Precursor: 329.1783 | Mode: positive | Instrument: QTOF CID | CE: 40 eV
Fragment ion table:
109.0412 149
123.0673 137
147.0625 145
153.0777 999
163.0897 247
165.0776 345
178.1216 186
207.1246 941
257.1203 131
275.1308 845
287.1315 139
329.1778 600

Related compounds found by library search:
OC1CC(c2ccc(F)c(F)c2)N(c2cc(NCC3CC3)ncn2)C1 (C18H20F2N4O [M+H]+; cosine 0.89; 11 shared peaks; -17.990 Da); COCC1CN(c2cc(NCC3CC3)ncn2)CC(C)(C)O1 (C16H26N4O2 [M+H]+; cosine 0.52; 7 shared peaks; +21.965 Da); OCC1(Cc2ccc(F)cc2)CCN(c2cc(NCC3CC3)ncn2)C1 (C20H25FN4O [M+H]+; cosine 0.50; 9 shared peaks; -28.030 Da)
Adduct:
[M+H]+
Exact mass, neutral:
328.1699
Molecular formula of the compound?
C18H21FN4O
Determine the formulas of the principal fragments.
275.1308 C14H16FN4O+; 207.1246 C10H15N4O+; 153.0777 C6H9N4O+
Molecular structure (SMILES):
OC1CC(c2cccc(F)c2)N(c2cc(NCC3CC3)ncn2)C1
What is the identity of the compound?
1-{6-[(cyclopropylmethyl)amino]pyrimidin-4-yl}-5-(3-fluorophenyl)pyrrolidin-3-ol
